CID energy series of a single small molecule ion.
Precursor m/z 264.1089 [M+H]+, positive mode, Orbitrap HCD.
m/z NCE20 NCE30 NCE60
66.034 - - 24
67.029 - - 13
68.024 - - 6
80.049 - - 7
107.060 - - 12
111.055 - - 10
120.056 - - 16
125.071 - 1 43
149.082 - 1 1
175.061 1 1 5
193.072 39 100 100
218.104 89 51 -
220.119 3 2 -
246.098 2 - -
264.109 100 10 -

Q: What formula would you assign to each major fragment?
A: 218.104 C10H12N5O+
Q: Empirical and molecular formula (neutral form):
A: C11H13N5O3
Q: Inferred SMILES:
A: Cc1cc(C)n2nc(C(=O)N(C)CC(=O)O)nc2n1
